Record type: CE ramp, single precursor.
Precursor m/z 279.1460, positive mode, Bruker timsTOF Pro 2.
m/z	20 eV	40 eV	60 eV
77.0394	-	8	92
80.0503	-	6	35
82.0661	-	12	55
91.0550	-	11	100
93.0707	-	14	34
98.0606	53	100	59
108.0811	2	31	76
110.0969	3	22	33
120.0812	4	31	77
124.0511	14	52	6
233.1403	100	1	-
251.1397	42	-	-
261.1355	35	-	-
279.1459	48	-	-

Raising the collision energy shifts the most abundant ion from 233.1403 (C12H17N4O+) to 91.0550 (C7H7+).
- Adduct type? [M+H]+
- Main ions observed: 261.1355 C13H17N4O2+; 233.1403 C12H17N4O+; 124.0511 C5H6N3O+; 120.0812 C8H10N+; 110.0969 C7H12N+; 108.0811 C7H10N+; 98.0606 C5H8NO+; 93.0707 C7H9+
- Best-fit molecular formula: C13H18N4O3
- Which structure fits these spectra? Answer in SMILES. Cc1c(C(=O)N2CCC3(C(=O)O)CCCC23)nnn1C
- Proper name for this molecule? rac-(3aR,6aS)-1-(1,5-dimethyl-1H-1,2,3-triazole-4-carbonyl)-octahydrocyclopenta[b]pyrrole-3a-carboxylic acid
